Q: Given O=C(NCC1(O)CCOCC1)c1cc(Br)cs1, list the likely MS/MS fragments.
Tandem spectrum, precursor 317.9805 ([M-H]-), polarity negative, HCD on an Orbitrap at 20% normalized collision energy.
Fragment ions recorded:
dominant (> 30 %): [156.0657 317.9795 41.9980]
intermediate (5–30 %): [160.9058]
